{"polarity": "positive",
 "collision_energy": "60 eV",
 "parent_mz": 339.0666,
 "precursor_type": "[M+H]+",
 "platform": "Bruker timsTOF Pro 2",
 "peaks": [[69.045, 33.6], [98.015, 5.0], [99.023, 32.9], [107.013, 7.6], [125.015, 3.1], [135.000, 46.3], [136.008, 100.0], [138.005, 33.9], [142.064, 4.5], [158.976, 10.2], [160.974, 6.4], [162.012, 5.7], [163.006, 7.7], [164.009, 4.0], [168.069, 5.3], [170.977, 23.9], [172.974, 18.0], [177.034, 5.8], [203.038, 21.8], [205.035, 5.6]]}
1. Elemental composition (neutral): C16H16Cl2N2O2
2. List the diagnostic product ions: 125.015 = chlorobenzyl
3. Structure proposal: C=CCCC(=O)OC(Cn1ccnc1)c1ccc(Cl)cc1Cl
4. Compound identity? 1-(2,4-dichlorophenyl)-2-(1H-imidazol-1-yl)ethyl pent-4-enoate
